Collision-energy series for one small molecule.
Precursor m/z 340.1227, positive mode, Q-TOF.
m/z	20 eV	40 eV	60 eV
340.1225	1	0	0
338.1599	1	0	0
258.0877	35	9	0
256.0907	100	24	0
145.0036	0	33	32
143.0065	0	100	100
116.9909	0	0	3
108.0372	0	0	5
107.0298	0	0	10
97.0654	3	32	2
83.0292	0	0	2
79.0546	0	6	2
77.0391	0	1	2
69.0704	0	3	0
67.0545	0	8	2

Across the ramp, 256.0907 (C13H16ClFNO+) is the base peak at the low end and 143.0065 (C7H5ClF+) at the high end.
What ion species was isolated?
[M+H]+
Formula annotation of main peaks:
256.0907 C13H16ClFNO+, 143.0065 C7H5ClF+, 97.0654 C6H9O+
Elemental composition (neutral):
C16H19ClFN3O2
Proposed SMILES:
Cc1noc(C(NCc2cc(Cl)ccc2F)C2CCOCC2)n1
Give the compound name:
[(5-chloro-2-fluorophenyl)methyl][(3-methyl-1,2,4-oxadiazol-5-yl)(oxan-4-yl)methyl]amine
